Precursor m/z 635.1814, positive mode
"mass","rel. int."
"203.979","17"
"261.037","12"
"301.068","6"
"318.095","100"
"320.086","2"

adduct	[2M+H]+
formula	C12H19N3O3S2
fragments	203.979 C6H6NO3S2+
smiles	Cc1sc(C(=O)N2CC(C)NC(C)C2)cc1S(N)(=O)=O
instrument	Bruker timsTOF Pro 2
collision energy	40 eV
ccs	241.6
